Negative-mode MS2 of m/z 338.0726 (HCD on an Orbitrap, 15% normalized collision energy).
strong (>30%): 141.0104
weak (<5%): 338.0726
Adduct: [M-H]-. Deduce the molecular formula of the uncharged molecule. C15H18ClN3O2S. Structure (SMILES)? CCc1nnc(NC(=O)CCCOc2ccc(Cl)cc2C)s1. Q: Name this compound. 4-(4-chloro-2-methylphenoxy)-N-(5-ethyl-1,3,4-thiadiazol-2-yl)butanamide.
